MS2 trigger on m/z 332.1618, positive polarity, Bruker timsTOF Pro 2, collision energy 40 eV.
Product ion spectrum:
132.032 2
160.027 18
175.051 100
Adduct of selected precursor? [M+H]+. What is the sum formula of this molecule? C17H21N3O4. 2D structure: O(CC)C(=O)C1CCCN(C(=O)c2cnn3cccc(OC)c23)C1.
